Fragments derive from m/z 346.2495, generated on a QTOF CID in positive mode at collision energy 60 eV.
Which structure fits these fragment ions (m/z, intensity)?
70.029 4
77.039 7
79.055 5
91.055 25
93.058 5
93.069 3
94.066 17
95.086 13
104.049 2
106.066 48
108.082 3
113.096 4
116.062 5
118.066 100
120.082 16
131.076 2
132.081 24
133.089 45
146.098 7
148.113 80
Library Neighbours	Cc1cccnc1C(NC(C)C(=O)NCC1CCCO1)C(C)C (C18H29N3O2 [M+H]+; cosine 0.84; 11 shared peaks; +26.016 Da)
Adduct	[M+H]+
Formula	C20H31N3O2
Rdbe	7
Smiles	CCCNc1ccc(CNC(=O)N2CCOC3(CCCCC3)C2)cc1
